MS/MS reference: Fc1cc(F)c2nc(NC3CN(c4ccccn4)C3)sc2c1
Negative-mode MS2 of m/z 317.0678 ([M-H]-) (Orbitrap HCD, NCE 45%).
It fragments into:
Strong, above 30% of base peak | 211.014
Medium, 5-30% | 93.045 184.003 184.998
Weak, below 5% | 169.987
